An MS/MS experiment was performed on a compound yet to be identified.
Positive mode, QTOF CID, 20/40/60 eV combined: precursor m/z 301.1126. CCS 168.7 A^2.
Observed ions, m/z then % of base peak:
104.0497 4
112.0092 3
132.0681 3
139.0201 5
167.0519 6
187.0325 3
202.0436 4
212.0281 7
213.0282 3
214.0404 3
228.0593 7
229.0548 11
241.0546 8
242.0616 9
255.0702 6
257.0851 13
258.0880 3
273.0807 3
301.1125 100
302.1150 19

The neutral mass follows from [M+H]+ as 301.1126 - 1.0073 = 300.1053 Da.
Formula: C15H16N4OS, +2.8 ppm, RDBE 10 (one of 42 candidates at 10 ppm).
Fragment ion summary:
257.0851 C13H13N4S+, loss of C2H4O
255.0702 C13H11N4S+, loss of C2H6O
241.0546 C12H9N4S+, loss of C3H8O
229.0548 C11H9N4S+, loss of C4H8O
212.0281 C11H6N3S+, loss of C4H11NO
Explained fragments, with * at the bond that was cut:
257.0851 *N(CC)c1ncnc2c(-c3ccccc3)nsc12
255.0702 *N(CC)c1ncnc2c(-c3ccccc3)nsc12
229.0548 *N(*)c1ncnc2c(-c3ccccc3)nsc12
212.0281 *c1ncnc2c(-c3ccccc3)nsc12
This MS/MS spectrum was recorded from CCN(CCO)c1ncnc2c(-c3ccccc3)nsc12, which has the formula C15H16N4OS.
